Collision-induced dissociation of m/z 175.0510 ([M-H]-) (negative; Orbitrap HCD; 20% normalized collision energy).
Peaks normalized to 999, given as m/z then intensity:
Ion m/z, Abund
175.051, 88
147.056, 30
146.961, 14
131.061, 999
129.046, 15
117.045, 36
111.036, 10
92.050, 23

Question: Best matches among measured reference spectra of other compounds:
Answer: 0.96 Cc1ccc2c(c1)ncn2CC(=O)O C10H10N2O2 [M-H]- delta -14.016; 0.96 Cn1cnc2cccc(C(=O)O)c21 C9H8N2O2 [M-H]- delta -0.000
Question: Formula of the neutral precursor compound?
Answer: C9H8N2O2
Question: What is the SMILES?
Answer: O=C(O)Cn1cnc2ccccc21
